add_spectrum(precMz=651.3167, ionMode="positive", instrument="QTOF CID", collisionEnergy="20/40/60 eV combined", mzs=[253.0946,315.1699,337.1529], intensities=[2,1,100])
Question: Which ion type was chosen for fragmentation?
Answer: [2M+Na]+
Question: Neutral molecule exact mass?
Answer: 314.1630
Question: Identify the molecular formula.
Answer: C18H22N2O3
Question: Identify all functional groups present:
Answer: methoxy, benzene ring
Question: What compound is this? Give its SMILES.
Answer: COC1(c2noc(-c3ccc(C4CCCOC4)cc3)n2)CCC1
